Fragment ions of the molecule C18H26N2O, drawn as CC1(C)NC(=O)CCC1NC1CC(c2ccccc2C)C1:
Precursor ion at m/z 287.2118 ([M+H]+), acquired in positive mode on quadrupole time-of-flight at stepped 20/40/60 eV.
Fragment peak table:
<ms2>
<p Mz="287.212" intensity="154" ion="C18H27N2O+"/>
<p Mz="270.186" intensity="505" ion="C18H24NO+"/>
<p Mz="145.102" intensity="1000" ion="C11H13+"/>
<p Mz="143.086" intensity="82" ion="C11H11+"/>
<p Mz="130.078" intensity="369" ion="C10H10+"/>
<p Mz="129.070" intensity="222" ion="C10H9+"/>
<p Mz="128.062" intensity="135" ion="C10H8+"/>
<p Mz="126.092" intensity="548" ion="C7H12NO+"/>
<p Mz="117.070" intensity="232" ion="C9H9+"/>
<p Mz="115.054" intensity="143" ion="C9H7+"/>
<p Mz="105.070" intensity="448" ion="C8H9+"/>
<p Mz="91.055" intensity="156" ion="C7H7+"/>
</ms2>
CCS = 172.5
